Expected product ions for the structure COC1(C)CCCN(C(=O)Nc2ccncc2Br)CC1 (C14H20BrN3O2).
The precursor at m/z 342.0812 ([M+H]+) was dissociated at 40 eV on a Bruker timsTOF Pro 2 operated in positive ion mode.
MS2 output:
MAJOR: m/z 102.0554	198.9507
MODERATE: m/z 83.0857	95.0860	112.1124	138.0919	170.1181
